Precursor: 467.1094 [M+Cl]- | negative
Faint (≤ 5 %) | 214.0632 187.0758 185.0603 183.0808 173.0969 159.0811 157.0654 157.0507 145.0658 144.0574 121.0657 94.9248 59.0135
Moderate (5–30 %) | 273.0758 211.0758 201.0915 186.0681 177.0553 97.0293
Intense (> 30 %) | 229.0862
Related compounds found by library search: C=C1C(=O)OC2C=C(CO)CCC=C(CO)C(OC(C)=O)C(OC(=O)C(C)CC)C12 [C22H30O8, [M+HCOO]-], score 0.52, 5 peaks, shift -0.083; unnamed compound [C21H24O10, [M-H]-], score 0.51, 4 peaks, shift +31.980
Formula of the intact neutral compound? C22H24O9
Do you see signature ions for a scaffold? 59.0135 = acetate or sugar cross-ring ion
Class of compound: Terpene lactones
Natural-product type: Terpenoids; Sesquiterpenoids
Suggested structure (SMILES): C=C1C(=O)OC2C1C(OC(=O)C(=CC)COC(C)=O)C(O)C(C)=C1C(=O)C3OC3(C)C12
Isolated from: Lasiolaena santosii
Instrument: Orbitrap ID-X
Energy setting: merged NCE 15/20/60
